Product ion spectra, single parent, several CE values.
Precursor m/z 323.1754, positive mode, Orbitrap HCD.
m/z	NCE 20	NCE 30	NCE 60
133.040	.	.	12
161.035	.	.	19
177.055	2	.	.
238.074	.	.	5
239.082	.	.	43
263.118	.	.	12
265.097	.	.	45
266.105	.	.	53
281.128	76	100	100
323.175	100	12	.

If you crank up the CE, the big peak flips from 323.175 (C20H23N2O2+) to 281.128 (C17H17N2O2+).
Adduct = [M+H]+
Fragments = 281.128 C17H17N2O2+; 266.105 C16H14N2O2+; 265.097 C16H13N2O2+; 263.118 C17H15N2O+; 239.082 C14H11N2O2+; 161.035 C8H5N2O2+; 133.040 C7H5N2O+
Formula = C20H22N2O2
Smiles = CC(C)c1ccc(-c2nc(=O)n(C(C)C)c3ccc(O)cc23)cc1
